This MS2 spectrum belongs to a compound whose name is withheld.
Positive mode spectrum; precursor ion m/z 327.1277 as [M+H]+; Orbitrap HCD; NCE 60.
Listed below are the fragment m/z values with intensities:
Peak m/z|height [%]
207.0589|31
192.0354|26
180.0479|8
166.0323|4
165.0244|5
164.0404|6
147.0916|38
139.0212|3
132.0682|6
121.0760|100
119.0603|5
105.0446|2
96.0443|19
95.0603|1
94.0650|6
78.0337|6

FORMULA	C17H18N4OS
GROUPS	methoxy; aniline nitrogen; benzene ring; pyridine; piperazine; thiazole
SMILES	COc1ccc2sc(N3CCN(c4ccccn4)CC3)nc2c1
